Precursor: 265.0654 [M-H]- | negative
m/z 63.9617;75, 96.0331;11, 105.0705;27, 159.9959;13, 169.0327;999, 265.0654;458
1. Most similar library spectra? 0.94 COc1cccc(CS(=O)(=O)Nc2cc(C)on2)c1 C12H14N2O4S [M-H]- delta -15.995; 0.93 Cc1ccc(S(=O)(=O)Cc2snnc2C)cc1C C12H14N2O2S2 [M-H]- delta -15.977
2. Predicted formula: C12H14N2O3S
3. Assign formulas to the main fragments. 169.0327 C8H9O2S-; 63.9617 O2S-
4. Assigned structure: Cc1cccc(CS(=O)(=O)Nc2cc(C)on2)c1
5. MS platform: Bruker timsTOF Pro 2
6. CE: 20 eV
7. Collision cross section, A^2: 157.6
